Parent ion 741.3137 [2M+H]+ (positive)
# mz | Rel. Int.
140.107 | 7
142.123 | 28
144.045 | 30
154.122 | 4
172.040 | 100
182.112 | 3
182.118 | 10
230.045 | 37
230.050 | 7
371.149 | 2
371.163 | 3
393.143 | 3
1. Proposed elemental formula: C20H22N2O5
2. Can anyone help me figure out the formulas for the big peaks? 230.045 C12H8NO4+, 182.118 C10H16NO2+, 172.040 C10H6NO2+, 154.122 C9H16NO+, 144.045 C9H6NO+, 142.123 C8H16NO+, 140.107 C8H14NO+
3. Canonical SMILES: O=C(OCC(=O)N1CCOC2CCCCC21)c1cc2ccccc2c(=O)[nH]1
4. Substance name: 2-(octahydro-2H-1,4-benzoxazin-4-yl)-2-oxoethyl 1-oxo-1,2-dihydroisoquinoline-3-carboxylate
5. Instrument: Bruker timsTOF Pro 2
6. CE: 60 eV
7. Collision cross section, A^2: 266.3
